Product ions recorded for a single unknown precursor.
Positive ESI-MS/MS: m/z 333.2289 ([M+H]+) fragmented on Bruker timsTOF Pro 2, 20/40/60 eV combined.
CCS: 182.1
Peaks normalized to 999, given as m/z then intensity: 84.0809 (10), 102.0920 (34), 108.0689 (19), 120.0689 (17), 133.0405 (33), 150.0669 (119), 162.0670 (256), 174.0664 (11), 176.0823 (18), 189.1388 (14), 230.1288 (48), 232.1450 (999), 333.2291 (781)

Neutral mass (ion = [M+H]+): 333.2289 - 1.0073 = 332.2216 Da.
Note: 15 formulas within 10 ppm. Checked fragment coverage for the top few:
C18H28N4O2 +1.2 ppm, 100%
C13H29ClN8 +3.8 ppm, 96%
C16H33N2O3P -3.8 ppm, 96%
C16H27F3N4 +8.6 ppm, 95%
m/z 102.0920 unexplained by C13H29ClN8; explained by C18H28N4O2 as C5H12NO+.
Looks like C18H28N4O2 is the answer: fragments fit, +1.2 ppm, RDBE 7.
What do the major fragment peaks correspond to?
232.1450 C13H18N3O+, loss of C5H11NO
230.1288 C13H16N3O+, loss of C5H13NO
162.0670 C8H8N3O+, loss of C10H21NO
150.0669 C7H8N3O+, loss of C11H21NO
133.0405 C7H5N2O+, loss of C11H24N2O
102.0920 C5H12NO+, loss of C13H17N3O
Portions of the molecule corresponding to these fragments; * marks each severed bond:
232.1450 *C(=O)NCc1ccnc(N2CCCCCC2)c1
230.1288 *C(=O)NCc1ccnc(N2CCCCCC2)c1
133.0405 *C(=O)NCc1ccnc(*)c1
102.0920 *N(CCO)C1CC1
Formula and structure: C18H28N4O2; N(CCO)(C(=O)NCc1ccnc(N2CCCCCC2)c1)C1CC1
